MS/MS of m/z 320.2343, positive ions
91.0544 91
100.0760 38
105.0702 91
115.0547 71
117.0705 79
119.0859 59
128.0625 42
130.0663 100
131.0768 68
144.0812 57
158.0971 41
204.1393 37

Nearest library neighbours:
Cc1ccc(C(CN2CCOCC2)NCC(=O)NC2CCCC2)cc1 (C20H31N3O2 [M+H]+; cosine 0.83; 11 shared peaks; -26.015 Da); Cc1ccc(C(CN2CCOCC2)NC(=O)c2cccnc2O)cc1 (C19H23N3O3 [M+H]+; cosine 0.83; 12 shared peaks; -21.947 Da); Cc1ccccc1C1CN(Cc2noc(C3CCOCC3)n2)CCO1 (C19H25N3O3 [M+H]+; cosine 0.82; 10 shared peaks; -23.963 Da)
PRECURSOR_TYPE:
[M+H]+
Mass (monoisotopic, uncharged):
319.2260
Formulas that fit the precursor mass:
C17H34ClNO2 (-2.5 ppm), C18H29N3O2 (+3.3 ppm), C15H33N3O2S (-7.3 ppm); 10 CHNOPSFCl formulas within 10 ppm
From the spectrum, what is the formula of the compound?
C18H29N3O2
What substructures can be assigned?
amide; secondary amine; tertiary amine; benzene ring; morpholine
Putative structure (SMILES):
Cc1ccccc1C(CN1CCOCC1)NCC(=O)NC(C)C
What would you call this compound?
2-{[1-(2-methylphenyl)-2-(morpholin-4-yl)ethyl]amino}-N-(propan-2-yl)acetamide
MS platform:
Bruker timsTOF Pro 2
Collision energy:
60 eV
